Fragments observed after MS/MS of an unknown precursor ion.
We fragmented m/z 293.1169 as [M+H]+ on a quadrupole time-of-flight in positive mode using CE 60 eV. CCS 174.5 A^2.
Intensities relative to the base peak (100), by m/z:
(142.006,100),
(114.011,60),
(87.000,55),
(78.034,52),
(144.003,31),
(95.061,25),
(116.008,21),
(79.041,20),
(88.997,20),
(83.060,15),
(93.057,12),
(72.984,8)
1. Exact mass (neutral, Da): 292.1091
2. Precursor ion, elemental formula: C14H18ClN4O+
3. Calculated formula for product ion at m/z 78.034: C5H4N+
4. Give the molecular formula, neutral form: C14H17ClN4O
5. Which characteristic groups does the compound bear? amide, pyrrolidine, pyrazole, aryl chloride
6. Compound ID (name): 4-[1-(4-chloro-1-methyl-1H-pyrrole-2-carbonyl)pyrrolidin-2-yl]-1-methyl-1H-pyrazole
7. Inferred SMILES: Cn1cc(C2CCCN2C(=O)c2cc(Cl)cn2C)cn1
